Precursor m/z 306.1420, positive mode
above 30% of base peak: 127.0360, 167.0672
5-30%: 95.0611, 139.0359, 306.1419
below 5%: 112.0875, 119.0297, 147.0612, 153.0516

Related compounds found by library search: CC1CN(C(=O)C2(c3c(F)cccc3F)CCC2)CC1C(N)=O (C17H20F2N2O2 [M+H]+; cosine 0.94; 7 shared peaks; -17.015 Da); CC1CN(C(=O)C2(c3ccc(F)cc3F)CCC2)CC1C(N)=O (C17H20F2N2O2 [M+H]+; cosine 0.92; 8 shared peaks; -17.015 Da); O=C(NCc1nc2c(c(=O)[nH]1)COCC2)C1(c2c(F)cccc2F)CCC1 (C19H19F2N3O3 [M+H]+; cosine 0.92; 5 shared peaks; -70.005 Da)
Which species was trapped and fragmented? [M+H]+
What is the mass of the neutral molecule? 305.1340
Which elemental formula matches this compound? C16H17F2N3O
For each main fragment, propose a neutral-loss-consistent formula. 167.0672 C10H9F2+, 139.0359 C8H5F2+, 127.0360 C7H5F2+
Give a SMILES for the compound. c1(F)cccc(F)c1C1(C(=O)NCCc2cn[nH]c2)CCC1
Instrument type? Bruker timsTOF Pro 2
Collision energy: 20/40/60 eV combined
Collision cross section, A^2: 167.5
